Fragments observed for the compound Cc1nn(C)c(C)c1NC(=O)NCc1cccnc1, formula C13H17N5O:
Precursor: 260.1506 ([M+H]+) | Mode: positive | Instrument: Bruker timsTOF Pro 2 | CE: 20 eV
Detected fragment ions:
92.050 : 3 (C6H6N+)
109.076 : 14 (C6H9N2+)
126.103 : 5 (C6H12N3+)
135.056 : 12 (C7H7N2O+)
152.082 : 100 (C7H10N3O+)
260.151 : 81 (C13H18N5O+)
Ion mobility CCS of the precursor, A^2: 167.6
